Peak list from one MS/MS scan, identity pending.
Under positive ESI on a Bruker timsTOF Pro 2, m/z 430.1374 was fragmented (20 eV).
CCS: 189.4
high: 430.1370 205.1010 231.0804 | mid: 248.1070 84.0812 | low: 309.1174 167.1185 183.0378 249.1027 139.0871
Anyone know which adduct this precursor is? [M+H]+
What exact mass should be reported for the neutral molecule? 429.1289
Fragment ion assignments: 309.1174 C16H19ClFN2O+; 84.0812 C5H10N+
Assign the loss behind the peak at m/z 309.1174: C3H7NO2S
Is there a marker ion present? 84.0812 = tetrahydropyridinium (piperidine type)
Formula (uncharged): C19H25ClFN3O3S
Deduced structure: O=C(NCC1(c2ccc(F)cc2Cl)CC1)N1CCCC(N2CCCS2(=O)=O)C1
